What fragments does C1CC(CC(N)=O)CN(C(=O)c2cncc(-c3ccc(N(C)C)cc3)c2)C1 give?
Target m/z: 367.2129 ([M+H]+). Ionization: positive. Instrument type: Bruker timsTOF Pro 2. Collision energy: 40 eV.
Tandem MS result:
(154.0659 0.05)
(156.0810 0.02)
(170.0969 0.03)
(182.0844 0.07)
(197.1082 1.00)
(225.1031 0.23)
